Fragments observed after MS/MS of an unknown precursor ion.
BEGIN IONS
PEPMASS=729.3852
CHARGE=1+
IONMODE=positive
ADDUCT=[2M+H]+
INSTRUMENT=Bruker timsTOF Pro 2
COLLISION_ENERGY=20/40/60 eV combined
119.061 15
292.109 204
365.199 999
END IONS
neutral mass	364.1899
precursor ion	C42H49N8O4+
fragments	365.199 C21H25N4O2+, 292.109 C17H14N3O2+
formula	C21H24N4O2
rdbe	12
groups	amide; benzene ring; imidazole
smiles	CCN(CC)C(=O)c1cccc(NC(=O)C(C)n2cnc3ccccc32)c1
